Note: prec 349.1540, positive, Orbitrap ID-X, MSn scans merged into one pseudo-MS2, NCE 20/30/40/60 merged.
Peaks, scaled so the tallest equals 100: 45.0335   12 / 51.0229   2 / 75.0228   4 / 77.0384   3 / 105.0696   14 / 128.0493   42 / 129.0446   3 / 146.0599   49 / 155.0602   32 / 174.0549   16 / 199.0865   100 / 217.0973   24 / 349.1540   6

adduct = [M+H]+
formula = C21H20N2O3
fragments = 217.0973 C12H13N2O2+; 199.0865 C12H11N2O+; 155.0602 C10H7N2+; 146.0599 C9H8NO+; 128.0493 C9H6N+
diagnostic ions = 77.0384 = phenyl
smiles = c1ccc2nc(C(=O)NCCOC(=O)Cc3ccc(C)cc3)ccc2c1
